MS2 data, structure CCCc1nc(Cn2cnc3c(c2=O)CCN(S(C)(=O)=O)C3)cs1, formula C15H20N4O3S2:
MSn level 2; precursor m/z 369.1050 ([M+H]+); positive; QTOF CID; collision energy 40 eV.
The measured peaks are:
masses = np.array([142.0497, 140.0539, 125.0300, 70.9954])
heights = np.array([5, 100, 4, 18])
label = ["", "C7H10NS+", "C6H7NS+", ""]
CCS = 182.8
